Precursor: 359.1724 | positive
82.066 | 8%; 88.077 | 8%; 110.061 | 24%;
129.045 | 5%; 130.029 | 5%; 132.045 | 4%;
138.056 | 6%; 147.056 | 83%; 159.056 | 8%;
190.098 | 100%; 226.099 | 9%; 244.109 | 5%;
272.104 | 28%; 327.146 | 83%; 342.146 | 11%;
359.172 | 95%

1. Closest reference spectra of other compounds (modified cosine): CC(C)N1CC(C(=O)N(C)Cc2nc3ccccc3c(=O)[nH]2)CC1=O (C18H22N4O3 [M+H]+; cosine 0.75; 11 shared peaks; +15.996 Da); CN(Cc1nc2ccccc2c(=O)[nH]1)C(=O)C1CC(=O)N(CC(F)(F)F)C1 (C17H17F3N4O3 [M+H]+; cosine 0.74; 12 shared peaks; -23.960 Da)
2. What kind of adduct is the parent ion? [M+H]+
3. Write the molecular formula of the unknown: C18H22N4O4
4. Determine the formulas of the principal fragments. 327.146 C17H19N4O3+; 272.104 C14H14N3O3+; 190.098 C10H12N3O+; 147.056 C8H7N2O+; 110.061 C6H8NO+
5. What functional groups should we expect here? amide; lactam; methoxy; benzene ring; pyrimidine
6. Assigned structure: COCCN1CC(C(=O)N(C)Cc2nc3ccccc3c(=O)[nH]2)CC1=O
7. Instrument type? Bruker timsTOF Pro 2
8. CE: stepped 20/40/60 eV
9. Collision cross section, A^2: 180.1
